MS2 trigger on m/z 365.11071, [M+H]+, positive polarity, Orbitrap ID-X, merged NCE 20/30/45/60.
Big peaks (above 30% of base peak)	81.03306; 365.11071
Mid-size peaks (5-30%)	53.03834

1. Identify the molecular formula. C18H15F3N2O3
2. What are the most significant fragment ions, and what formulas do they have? 81.03306 C5H5O+; 53.03834 C4H5+
3. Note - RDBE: 11
4. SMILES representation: c1ccoc1CNc1c(C(=O)OCC)cnc2c(C(F)(F)F)cccc12
